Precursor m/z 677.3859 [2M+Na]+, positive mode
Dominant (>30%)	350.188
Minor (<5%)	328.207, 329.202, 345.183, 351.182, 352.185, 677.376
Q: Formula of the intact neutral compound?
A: C16H29N3O2S
Q: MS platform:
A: Bruker timsTOF Pro 2
Q: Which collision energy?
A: 20 eV
Q: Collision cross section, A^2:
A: 258.1
